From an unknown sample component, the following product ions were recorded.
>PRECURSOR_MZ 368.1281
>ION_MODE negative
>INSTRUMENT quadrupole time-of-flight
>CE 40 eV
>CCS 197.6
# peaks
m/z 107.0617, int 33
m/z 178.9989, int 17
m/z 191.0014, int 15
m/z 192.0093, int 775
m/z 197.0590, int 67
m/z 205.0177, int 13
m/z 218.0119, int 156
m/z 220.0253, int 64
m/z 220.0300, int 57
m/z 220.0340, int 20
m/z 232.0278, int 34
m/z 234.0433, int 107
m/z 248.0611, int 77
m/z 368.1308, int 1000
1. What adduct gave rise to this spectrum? [M-H]-
2. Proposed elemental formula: C19H20ClN5O
3. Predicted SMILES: Cc1ccnc(N2CCN(Cc3nc4ccc(Cl)cc4c(=O)[nH]3)CC2)c1
